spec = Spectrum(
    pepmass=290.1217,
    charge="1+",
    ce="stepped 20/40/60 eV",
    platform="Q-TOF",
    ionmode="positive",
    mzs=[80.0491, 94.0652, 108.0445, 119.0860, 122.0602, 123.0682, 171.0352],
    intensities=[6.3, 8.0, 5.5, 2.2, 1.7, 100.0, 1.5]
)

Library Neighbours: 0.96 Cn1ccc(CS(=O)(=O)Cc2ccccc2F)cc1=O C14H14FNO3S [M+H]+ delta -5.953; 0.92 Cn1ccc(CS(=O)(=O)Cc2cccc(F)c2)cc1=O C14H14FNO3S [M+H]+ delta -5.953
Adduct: [M+H]+
Neutral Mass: 289.1136
Candidate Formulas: C16H19NO2S (+2.7 ppm), C12H19NO7 (-6.0 ppm), C13H17F2NO4 (+6.4 ppm), C13H23NO2S2 (-9.0 ppm); 28 CHNOPSFCl formulas within 10 ppm
Formula: C16H19NO2S
Smiles: Cc1cc(C)cc(CS(=O)Cc2ccn(C)c(=O)c2)c1
